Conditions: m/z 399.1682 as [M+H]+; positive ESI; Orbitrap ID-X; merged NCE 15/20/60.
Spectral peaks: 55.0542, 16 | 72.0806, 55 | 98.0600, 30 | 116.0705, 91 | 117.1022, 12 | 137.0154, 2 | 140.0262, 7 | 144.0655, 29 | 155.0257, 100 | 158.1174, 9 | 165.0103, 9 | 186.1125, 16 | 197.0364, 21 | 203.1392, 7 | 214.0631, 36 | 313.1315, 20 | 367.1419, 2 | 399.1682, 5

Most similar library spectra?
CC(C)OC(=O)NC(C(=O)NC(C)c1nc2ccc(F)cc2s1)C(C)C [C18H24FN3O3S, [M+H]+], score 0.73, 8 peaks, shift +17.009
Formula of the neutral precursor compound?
C19H27ClN2O5
Any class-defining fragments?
72.0806 = valine immonium
To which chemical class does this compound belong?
Hybrid peptides
Best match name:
(S,S)-Valifenalate
SMILES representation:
COC(=O)CC(NC(=O)C(NC(=O)OC(C)C)C(C)C)c1ccc(Cl)cc1
